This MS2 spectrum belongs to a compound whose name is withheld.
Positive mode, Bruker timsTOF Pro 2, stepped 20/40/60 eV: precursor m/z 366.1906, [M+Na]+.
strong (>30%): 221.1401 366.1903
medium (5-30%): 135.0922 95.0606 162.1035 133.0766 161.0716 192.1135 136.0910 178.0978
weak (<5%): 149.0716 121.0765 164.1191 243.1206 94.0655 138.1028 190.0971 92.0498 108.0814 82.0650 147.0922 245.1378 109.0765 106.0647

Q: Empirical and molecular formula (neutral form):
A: C18H25N5O2
Q: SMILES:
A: CNC(=O)C1CN(Cc2noc3c2CCCC3)CC1c1cnn(C)c1
